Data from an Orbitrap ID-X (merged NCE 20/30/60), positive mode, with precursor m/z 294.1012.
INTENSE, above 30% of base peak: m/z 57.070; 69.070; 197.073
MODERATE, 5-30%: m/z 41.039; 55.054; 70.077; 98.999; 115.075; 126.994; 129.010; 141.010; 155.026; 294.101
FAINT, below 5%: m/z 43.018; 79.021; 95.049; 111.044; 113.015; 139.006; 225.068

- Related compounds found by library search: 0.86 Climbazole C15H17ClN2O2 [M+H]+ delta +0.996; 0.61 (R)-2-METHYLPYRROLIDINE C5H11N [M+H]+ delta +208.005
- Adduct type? [M+H]+
- Formulas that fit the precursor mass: C7H16ClN9S (+0.5 ppm), C10H17FN3O4P (-0.5 ppm), C11H19NO6S (+2.1 ppm), C14H16ClN3O2 (+2.8 ppm), C13H21Cl2NO2 (-3.4 ppm); 18 CHNOPSFCl formulas within 5 ppm
- Identify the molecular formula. C14H16ClN3O2
- Formula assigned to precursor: C14H17ClN3O2+
- Give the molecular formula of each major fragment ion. 197.073 C11H14ClO+, 141.010 C7H6ClO+, 129.010 C6H6ClO+, 126.994 C6H4ClO+, 115.075 C6H11O2+, 69.070 C5H9+, 57.070 C4H9+, 41.039 C3H5+
- m/z 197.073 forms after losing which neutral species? C3H3N3O
- Superclass/class: Benzenoids > Phenol ethers
- 2D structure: CC(C)(C)C(=O)C(Oc1ccc(Cl)cc1)n1cncn1
- So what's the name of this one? triadimefon
